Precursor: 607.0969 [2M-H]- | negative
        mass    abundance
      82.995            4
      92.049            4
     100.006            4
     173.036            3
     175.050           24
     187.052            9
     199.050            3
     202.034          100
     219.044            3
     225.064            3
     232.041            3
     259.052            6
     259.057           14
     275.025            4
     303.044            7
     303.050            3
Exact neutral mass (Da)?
304.0518
Formula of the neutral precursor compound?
C14H12N2O4S
Which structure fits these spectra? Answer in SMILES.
O=C(O)CNC(=O)c1ccc(NC(=O)c2cccs2)cc1
Compound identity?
2-{[4-(thiophene-2-amido)phenyl]formamido}acetic acid
Instrument:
Bruker timsTOF Pro 2
Collision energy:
60 eV
Collision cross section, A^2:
283.2
